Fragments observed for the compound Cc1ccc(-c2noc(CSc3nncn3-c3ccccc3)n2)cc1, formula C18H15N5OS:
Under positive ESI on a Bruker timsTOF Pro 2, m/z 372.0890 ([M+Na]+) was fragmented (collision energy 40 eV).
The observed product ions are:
above 30% of base peak: 190.0431 [C9H8N3S+] 218.0386 240.0210
5-30%: 70.0641 98.0589 132.0680 [C8H8N2+] 151.0876 218.0457
CCS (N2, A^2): 190.2
